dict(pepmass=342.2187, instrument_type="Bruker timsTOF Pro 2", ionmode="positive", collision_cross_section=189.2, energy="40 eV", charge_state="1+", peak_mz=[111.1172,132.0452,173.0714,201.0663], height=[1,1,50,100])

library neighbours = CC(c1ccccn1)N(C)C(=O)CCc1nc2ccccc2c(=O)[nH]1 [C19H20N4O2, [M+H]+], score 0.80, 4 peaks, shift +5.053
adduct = [M+H]+
candidate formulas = C10H28FN9OS (-2.1 ppm), C20H27N3O2 (+3.2 ppm), C12H32ClN7S (-4.2 ppm); 27 CHNOPSFCl formulas within 10 ppm
formula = C20H27N3O2
fragments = 201.0663 C11H9N2O2+; 173.0714 C10H9N2O+
rdbe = 9
smiles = CN(C(=O)CCc1nc2ccccc2c(=O)[nH]1)C1CCCCCCC1
name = N-cyclooctyl-N-methyl-3-(4-oxo-3,4-dihydroquinazolin-2-yl)propanamide
